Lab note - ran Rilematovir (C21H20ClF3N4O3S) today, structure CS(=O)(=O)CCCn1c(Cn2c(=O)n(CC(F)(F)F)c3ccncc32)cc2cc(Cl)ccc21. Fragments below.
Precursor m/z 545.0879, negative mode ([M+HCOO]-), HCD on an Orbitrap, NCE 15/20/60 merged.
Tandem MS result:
TALL [>30%]: 44.998,545.086 | MEDIUM [5-30%]: 78.985 [CH3O2S-],196.032,439.062,459.068 | SHORT [<5%]: 63.962 [O2S-],134.035 [C6H4N3O-]
